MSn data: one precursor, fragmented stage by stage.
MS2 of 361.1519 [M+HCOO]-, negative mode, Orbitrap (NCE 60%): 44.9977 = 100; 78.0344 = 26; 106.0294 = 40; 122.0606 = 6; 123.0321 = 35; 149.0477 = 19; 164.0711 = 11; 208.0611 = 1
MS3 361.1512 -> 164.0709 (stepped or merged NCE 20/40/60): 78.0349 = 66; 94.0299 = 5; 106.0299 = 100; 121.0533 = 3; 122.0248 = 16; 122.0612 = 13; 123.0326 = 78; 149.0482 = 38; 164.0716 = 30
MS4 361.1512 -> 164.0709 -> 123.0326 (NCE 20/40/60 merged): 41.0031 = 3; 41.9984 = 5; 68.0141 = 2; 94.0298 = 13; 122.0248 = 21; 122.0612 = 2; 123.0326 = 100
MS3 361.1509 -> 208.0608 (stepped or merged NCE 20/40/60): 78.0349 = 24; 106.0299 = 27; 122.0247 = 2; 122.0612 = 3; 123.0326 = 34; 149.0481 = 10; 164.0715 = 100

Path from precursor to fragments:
C17H21N4O5- -(C8H11N3O3)-> C9H10NO2- -(C3H5)-> C6H5NO2-
{"formula": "C16H20N4O3", "smiles": "CCc1nn(C)cc1NC(=O)Nc1ccc2c(c1)OC(C)(C)O2"}
